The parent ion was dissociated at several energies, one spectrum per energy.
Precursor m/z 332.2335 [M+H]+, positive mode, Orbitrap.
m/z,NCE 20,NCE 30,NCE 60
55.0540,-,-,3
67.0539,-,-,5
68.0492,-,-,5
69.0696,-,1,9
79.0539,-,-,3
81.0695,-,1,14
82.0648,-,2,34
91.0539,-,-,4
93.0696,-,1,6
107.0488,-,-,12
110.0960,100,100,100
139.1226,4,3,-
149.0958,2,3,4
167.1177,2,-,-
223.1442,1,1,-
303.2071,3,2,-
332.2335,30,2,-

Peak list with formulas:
110.0960 C7H12N+, 107.0488 C7H7O+, 82.0648 C5H8N+, 81.0695 C6H9+
Which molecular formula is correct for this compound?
C19H29N3O2
Report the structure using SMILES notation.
CC(C)Oc1cccc(CNC(=O)CNC2CCNC23CCC3)c1
